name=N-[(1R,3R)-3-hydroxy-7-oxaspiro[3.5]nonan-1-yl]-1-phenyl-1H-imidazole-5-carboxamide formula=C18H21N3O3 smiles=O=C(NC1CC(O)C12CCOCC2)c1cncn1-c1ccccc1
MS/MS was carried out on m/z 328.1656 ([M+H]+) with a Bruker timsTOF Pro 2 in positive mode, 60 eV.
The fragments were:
91.0551  31 (C7H7+) | 104.0502  35 (C7H6N+) | 116.0500  83 (C8H6N+) | 117.0576  30 (C8H7N+) | 118.0655  28 (C8H8N+) | 143.0612  21 (C9H7N2+) | 145.0769  100 (C9H9N2+) | 171.0573  64 (C10H7N2O+)
Ion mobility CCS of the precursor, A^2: 180.0
